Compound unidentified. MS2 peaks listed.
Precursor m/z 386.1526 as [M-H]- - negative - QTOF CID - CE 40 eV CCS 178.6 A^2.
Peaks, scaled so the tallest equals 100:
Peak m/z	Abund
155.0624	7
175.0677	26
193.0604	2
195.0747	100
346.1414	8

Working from [M-H]-: M = 386.1526 + 1.0073 = 387.1599 Da.
Mass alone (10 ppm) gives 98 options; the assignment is C18H24F3N3OS, error +1.7 ppm, RDBE 7.
What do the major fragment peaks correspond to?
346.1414 C18H21FN3OS-, loss of F2H2
175.0677 C10H8FN2-, loss of C8H15F2NOS
The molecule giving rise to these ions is CSC1CCCC(NC(=O)C2CCc3nc(C)nc(C(F)(F)F)c3C2)C1 (C18H24F3N3OS).
